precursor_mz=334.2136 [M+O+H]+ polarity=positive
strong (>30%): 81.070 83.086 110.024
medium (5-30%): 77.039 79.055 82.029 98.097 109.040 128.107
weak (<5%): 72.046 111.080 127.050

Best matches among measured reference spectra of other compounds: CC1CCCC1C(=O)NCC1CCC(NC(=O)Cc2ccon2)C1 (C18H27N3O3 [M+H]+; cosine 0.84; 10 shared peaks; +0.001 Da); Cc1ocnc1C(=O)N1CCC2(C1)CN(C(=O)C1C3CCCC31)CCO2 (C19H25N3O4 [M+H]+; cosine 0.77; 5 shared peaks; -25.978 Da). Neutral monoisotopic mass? 317.2103. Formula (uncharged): C18H27N3O2. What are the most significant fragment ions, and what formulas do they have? 83.086 C6H11+; 82.029 C4H4NO+; 81.070 C6H9+. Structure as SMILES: CC1CCC(O)(CN2CCN(C(=O)c3ccncc3)CC2)CC1. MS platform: Bruker timsTOF Pro 2. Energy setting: 60 eV. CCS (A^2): 182.9.
